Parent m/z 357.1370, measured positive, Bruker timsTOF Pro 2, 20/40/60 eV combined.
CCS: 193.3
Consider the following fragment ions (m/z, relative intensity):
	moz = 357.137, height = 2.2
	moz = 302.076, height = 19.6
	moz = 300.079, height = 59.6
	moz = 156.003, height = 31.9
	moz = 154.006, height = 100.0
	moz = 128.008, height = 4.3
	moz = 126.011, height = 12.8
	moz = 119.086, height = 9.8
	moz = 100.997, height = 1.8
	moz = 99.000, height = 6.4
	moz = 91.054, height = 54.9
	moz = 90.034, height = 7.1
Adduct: [M+H]+
Neutral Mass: 356.1292
Precursor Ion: C20H22ClN2O2+
Formula: C20H21ClN2O2
Groups: amide, benzene ring, aryl chloride
Smiles: CCC(C(=O)Nc1ccc(C(=O)NC2CC2)c(Cl)c1)c1ccccc1
